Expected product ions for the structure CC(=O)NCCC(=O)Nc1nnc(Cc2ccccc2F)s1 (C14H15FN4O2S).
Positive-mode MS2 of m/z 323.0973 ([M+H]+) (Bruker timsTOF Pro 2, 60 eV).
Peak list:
strong (>30%): 109.046 [C7H6F+]
medium (5-30%): 75.002 210.050 [C9H9FN3S+] 114.013 72.046 [C3H6NO+]
weak (<5%): 83.030 193.023 [C9H6FN2S+] 135.048 168.028 114.056 [C5H8NO2+]
